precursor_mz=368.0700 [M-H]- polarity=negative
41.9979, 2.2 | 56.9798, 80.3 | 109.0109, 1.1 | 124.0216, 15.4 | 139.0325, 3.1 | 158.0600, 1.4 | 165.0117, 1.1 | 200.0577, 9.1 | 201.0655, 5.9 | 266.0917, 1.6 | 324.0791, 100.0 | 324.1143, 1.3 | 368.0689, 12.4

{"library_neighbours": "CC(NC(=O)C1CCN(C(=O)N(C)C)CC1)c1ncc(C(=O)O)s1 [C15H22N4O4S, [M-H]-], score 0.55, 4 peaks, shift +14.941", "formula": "C18H15N3O4S", "neutral_losses": "CO2 (carbon dioxide) to 324.0791", "smiles": "CC(=NNC(=O)c1c(-c2ccccc2)noc1C)c1ccc(C(=O)O)s1", "instrument": "Orbitrap ID-X", "collision_energy": "NCE 20"}
